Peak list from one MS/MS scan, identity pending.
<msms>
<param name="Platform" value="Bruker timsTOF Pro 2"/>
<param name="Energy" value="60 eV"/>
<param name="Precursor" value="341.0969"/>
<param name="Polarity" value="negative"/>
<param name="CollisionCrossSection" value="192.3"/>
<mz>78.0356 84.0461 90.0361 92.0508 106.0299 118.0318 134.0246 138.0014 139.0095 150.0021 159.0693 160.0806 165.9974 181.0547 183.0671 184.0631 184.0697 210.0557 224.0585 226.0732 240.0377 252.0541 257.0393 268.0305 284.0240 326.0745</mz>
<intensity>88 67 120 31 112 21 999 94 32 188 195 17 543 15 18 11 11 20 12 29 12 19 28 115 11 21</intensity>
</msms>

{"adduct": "[M-H]-", "formula": "C18H18N2O3S", "smiles": "CS(=O)c1ccc(NC(=O)c2cccc(NC(=O)C3CC3)c2)cc1", "name": "3-cyclopropaneamido-N-(4-methanesulfinylphenyl)benzamide"}
